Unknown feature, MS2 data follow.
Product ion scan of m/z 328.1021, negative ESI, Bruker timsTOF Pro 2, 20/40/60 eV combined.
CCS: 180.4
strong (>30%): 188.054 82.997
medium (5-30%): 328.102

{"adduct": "[M-H]-", "precursor_ion": "C18H18NO3S-", "fragments": "188.054 C11H10NS-; 82.997 C4H3S-", "formula": "C18H19NO3S", "rdbe": "10", "groups": "carboxylic acid, amide, benzene ring, thiophene", "smiles": "O=C(O)C1CCC(C(=O)N(Cc2ccsc2)c2ccccc2)C1"}
